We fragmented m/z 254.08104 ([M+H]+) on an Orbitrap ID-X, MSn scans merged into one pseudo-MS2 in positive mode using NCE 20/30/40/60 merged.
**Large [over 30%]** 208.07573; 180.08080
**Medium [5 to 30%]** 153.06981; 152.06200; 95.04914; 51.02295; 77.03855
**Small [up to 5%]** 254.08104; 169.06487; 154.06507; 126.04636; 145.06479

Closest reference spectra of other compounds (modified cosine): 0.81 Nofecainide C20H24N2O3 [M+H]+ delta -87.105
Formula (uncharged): C15H11NO3
Which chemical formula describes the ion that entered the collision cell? C15H12NO3+
Main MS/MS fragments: 208.07573 C14H10NO+; 180.08080 C13H10N+; 77.03855 C6H5+
Proposed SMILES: OC(=O)Cc1cccc2oc(-c3ccccc3)nc12
